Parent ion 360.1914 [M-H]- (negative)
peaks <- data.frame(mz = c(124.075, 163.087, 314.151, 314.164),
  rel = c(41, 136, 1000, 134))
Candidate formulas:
C18H30F2NO2P (+1.3 ppm), C19H27N3O4 (-4.1 ppm), C22H26F3N (-8.5 ppm), C23H24FN3 (+9.0 ppm); 38 CHNOPSFCl formulas within 10 ppm
Composition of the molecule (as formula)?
C19H27N3O4
Molecular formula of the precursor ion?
C19H26N3O4-
Annotate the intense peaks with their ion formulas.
314.151 C17H20N3O3-, 163.087 C9H11N2O-
Unsaturation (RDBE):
8
SMILES:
C1CCN(CC(=O)Nc2ccc(C(=O)N(C)C)cc2)CC1C(=O)OCC
Instrument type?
Bruker timsTOF Pro 2
Which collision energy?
20 eV
CCS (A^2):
200.7
